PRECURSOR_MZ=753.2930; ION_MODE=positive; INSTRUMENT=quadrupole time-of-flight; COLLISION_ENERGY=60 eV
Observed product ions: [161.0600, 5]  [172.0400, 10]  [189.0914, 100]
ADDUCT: [2M+H]+
FRAGMENTS: 189.0914 C12H13O2+, 172.0400 C10H6NO2+, 161.0600 C10H9O2+
FORMULA: C22H20N2O4
SMILES: CCOc1cccc2cc(C(C)NC(=O)c3c[nH]c(=O)c4ccccc34)oc12
NAME: N-[1-(7-ethoxy-1-benzofuran-2-yl)ethyl]-1-oxo-1,2-dihydroisoquinoline-4-carboxamide
